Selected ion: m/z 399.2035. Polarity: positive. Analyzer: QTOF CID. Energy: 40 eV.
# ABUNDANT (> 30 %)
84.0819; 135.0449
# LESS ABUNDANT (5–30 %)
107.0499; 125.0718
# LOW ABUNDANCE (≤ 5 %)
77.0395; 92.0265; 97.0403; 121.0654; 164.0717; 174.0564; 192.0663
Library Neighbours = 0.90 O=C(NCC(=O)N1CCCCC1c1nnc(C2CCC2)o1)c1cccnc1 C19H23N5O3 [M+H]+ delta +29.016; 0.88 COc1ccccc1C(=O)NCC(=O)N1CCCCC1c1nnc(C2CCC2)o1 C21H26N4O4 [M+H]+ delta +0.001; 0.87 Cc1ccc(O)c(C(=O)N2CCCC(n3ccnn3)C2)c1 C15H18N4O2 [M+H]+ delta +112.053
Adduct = [M+H]+
Candidate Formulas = C18H33ClF2N2OS (-2.0 ppm), C21H26N4O4 (+2.1 ppm), C15H31FN4O5S (-9.3 ppm); 90 CHNOPSFCl formulas within 10 ppm
Formula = C21H26N4O4
Precursor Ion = C21H27N4O4+
Smiles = COc1cccc(C(=O)NCC(=O)N2CCCCC2c2nnc(C3CCC3)o2)c1
